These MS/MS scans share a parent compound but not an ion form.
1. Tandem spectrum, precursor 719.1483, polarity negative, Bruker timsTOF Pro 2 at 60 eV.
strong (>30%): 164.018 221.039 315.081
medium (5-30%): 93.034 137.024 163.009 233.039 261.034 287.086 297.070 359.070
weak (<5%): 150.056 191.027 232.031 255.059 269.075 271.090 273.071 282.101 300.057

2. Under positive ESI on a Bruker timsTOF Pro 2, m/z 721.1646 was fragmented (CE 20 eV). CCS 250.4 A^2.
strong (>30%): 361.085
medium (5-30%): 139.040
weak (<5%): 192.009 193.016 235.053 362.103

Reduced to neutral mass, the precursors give 360.0778 from 719.1483 as [2M-H]-, 360.0787 from 721.1646 as [2M+H]+.
formula	C17H16N2O5S
fragments	from the [2M+H]+ precursor, 361.085 C17H17N2O5S+; 235.053 C11H11N2O2S+; 139.040 C7H7O3+
smiles	Cc1oc(CN(C)C(=O)c2ccc3c(c2)NC(=O)CS3)cc1C(=O)O
